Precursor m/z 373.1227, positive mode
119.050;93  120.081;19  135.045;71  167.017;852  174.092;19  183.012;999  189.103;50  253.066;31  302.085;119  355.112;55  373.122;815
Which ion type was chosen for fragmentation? [M+H]+. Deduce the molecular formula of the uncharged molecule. C19H20N2O4S. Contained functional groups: lactam, sulfonamide, benzene ring. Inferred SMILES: Cc1ccc(N2CCC(NS(=O)(=O)c3ccc4c(c3)CCO4)C2=O)cc1. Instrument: Bruker timsTOF Pro 2. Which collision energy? 20 eV. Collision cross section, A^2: 191.1.
